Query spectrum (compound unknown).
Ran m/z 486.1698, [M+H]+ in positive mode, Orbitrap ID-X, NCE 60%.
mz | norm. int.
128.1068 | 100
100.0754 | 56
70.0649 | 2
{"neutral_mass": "485.1630", "precursor_ion": "C24H26ClFN5O3+", "fragments": "128.1068 C7H14NO+, 100.0754 C5H10NO+", "diagnostic_ions": "100.0754 = methylene-morpholinium", "formula": "C24H25ClFN5O3", "rdbe": "14", "class": "Diazanaphthalenes / Benzodiazines", "groups": "amide, tertiary amine, aniline nitrogen, benzene ring, morpholine, pyrimidine, aryl fluoride", "smiles": "c12cc(OCCCN3CCOCC3)c(NC(=O)C=C)cc1c(Nc1ccc(F)c(Cl)c1)ncn2", "name": "Canertinib"}
